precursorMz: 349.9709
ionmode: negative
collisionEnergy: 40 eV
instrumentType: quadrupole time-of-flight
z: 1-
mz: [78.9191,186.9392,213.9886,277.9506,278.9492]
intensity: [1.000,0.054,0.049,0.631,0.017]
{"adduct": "[M-H]-", "neutral_mass": "350.9776", "precursor_ion": "C11H13BrNO5S-", "fragments": "277.9506 C8H9BrNO3S-, 78.9191 Br-", "diagnostic_ions": "78.9191 = bromide", "formula": "C11H14BrNO5S", "rdbe": "5", "groups": "carboxylic acid; methoxy; sulfonamide; benzene ring; aryl bromide", "smiles": "CN(CCC(=O)O)S(=O)(=O)c1cc(Br)cc(OC)c1"}
